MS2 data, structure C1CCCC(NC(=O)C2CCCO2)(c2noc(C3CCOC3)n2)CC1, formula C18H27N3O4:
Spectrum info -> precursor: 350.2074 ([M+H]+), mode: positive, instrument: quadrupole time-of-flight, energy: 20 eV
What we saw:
71.050   9 | 99.045   7 | 112.113   14 | 116.072   24 | 137.108   78 | 210.149   29 | 235.144   100 | 350.208   45
CCS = 182.6
